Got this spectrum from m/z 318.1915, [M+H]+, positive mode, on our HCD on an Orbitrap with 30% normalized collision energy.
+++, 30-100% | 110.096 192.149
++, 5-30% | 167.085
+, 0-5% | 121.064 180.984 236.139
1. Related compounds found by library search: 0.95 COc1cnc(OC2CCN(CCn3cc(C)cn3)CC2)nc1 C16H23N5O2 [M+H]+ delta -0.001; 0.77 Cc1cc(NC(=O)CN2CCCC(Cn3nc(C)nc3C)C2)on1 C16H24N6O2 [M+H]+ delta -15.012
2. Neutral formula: C16H23N5O2
3. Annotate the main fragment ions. 110.096 C7H12N+
4. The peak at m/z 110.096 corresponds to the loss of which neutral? C9H12N4O2
5. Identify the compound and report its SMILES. COCc1nc(NC(=O)CC2(n3cccc3)CCCCC2)n[nH]1
